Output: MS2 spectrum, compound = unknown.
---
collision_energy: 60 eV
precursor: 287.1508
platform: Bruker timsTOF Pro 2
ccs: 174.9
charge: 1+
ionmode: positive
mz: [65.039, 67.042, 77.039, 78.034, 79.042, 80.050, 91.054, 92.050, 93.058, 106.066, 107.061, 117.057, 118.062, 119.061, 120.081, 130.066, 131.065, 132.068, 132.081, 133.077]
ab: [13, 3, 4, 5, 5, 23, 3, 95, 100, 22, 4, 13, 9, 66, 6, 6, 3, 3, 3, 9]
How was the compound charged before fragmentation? [M+H]+
Composition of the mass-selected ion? C15H19N4O2+
For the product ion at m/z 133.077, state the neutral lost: C7H10N2O2
Molecular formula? C15H18N4O2
RDBE: 9
Molecular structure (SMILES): Cc1noc(C)c1NC(=O)N(Cc1cccnc1)C1CC1
